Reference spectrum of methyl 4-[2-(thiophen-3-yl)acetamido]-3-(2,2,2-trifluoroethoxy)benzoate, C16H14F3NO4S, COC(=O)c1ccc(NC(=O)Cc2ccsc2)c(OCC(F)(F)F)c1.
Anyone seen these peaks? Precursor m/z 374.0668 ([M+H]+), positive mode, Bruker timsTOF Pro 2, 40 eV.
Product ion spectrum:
97.011 100
218.043 14
250.069 10
191.056 5
167.058 5
107.073 2
135.032 2
166.050 2
Ion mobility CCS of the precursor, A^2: 181.8
